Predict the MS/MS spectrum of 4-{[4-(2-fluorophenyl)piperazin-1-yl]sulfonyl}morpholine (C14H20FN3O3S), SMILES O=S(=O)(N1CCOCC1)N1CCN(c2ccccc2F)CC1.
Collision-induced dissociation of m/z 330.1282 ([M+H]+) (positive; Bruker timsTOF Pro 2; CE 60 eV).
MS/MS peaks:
dominant (30-100%):
138.072 [C8H9FN+]
intermediate (5-30%):
122.041 [C7H5FN+],123.049
minor (0-5%):
91.055,109.046 [C7H6F+],117.058,118.065 [C8H8N+],136.056 [C8H7FN+]
